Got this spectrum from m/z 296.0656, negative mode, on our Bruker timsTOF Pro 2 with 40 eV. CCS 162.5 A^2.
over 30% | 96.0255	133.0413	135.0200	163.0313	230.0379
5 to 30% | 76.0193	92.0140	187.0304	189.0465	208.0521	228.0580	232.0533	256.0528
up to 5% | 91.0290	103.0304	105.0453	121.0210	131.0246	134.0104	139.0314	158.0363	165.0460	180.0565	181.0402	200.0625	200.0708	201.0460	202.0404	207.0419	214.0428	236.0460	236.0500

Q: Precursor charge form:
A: [M-H]-
Q: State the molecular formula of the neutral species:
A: C13H10F3N3O2
Q: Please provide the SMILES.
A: C(F)(F)COc1cccc(NC(=O)c2cncc(F)c2)n1
Q: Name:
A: N-[6-(2,2-difluoroethoxy)pyridin-2-yl]-5-fluoropyridine-3-carboxamide
